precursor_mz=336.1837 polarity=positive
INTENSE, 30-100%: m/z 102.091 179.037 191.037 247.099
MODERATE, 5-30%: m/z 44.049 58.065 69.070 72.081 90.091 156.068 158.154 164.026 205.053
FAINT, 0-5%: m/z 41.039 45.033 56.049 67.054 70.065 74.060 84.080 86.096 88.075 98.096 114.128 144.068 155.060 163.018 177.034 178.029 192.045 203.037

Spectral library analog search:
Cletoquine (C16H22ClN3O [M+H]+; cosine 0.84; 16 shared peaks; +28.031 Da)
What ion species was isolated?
[M+H]+
Formula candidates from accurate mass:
C18H26ClN3O (0.0 ppm), C17H26N3O2P (+0.5 ppm), C15H29NO5S (-0.7 ppm), C13H26ClF4N3 (+3.8 ppm), C16H25N5OS (-4.6 ppm); 15 CHNOPSFCl formulas within 5 ppm
What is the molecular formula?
C18H26ClN3O
Exercise: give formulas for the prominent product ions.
247.099 C14H16ClN2+, 205.053 C11H10ClN2+, 191.037 C10H8ClN2+, 179.037 C9H8ClN2+, 158.154 C9H20NO+, 102.091 C5H12NO+, 69.070 C5H9+, 58.065 C3H8N+
Chemical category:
Organoheterocyclic compounds > Quinolines and derivatives > Aminoquinolines and derivatives
Compound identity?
Hydroxychloroquine
Identify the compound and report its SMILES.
CC(CCCN(CC)CCO)Nc1ccnc2cc(Cl)ccc12
Which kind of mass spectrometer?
Orbitrap ID-X
Which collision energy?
60% (normalized)
